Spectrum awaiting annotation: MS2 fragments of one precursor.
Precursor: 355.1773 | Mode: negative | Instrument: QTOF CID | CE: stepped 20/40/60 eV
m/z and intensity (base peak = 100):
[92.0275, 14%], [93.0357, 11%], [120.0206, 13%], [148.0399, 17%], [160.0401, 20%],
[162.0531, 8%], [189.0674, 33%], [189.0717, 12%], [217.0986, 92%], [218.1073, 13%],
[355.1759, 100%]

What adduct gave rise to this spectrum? [M-H]-. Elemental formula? C19H24N4O3. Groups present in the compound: amide, phenol, tertiary amine, benzene ring, piperazine. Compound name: 4-{4-[(3-cyclopentyl-1,2,4-oxadiazol-5-yl)methyl]piperazine-1-carbonyl}phenol. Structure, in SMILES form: O=C(c1ccc(O)cc1)N1CCN(Cc2nc(C3CCCC3)no2)CC1.
